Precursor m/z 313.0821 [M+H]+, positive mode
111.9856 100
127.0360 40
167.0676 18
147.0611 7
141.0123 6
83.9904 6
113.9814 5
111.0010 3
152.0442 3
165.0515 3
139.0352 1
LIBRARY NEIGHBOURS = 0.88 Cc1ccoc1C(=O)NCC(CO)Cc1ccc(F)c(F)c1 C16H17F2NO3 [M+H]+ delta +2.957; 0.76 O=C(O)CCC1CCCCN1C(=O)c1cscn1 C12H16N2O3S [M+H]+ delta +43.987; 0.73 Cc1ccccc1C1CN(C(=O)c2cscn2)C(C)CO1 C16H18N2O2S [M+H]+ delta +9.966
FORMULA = C14H14F2N2O2S
FRAGMENTS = 167.0676 C10H9F2+, 141.0123 C5H5N2OS+, 127.0360 C7H5F2+, 111.9856 C4H2NOS+, 83.9904 C3H2NS+
GROUPS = amide; alcohol; benzene ring; thiazole; aryl fluoride
SMILES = Fc1ccc(CC(CO)CNC(=O)c2cscn2)cc1F
NAME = N-{2-[(3,4-difluorophenyl)methyl]-3-hydroxypropyl}-1,3-thiazole-4-carboxamide
INSTRUMENT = Bruker timsTOF Pro 2
COLLISION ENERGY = 40 eV
CCS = 164.4
